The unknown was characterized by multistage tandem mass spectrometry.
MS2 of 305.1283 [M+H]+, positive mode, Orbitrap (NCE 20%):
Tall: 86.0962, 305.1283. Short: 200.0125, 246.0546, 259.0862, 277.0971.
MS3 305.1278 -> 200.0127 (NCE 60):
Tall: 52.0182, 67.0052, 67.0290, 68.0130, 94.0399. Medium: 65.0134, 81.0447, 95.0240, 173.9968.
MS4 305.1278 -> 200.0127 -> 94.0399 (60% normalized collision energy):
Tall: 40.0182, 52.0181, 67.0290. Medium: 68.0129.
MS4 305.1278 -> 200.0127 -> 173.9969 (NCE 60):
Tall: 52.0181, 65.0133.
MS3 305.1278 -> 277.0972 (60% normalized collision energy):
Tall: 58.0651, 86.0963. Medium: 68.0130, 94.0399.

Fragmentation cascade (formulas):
C11H21N4O4S+ -(C5H15NO)-> C6H6N3O3S+ -(C2H2)-> C4H4N3O3S+
C11H21N4O4S+ -(C2H4)-> C9H17N4O4S+
1. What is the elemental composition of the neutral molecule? C11H20N4O4S
2. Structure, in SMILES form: c1(C(=O)OCC)cn[nH]c1S(=O)(=O)NCCN(C)CC
